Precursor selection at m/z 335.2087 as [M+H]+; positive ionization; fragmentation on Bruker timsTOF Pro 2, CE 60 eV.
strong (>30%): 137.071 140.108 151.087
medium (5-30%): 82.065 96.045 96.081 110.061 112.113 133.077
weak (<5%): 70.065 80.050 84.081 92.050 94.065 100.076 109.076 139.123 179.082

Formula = C17H26N4O3
Smiles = Cc1nc(C)[nH]c(=O)c1CCC(=O)NCC(C)N1CCCCC1=O
